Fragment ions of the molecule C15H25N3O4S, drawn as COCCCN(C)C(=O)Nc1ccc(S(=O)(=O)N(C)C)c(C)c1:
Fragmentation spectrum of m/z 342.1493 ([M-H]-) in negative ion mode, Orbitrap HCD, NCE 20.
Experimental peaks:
M/Z,relative abundance
342.149,100
213.070,24
310.123,7
239.049,3
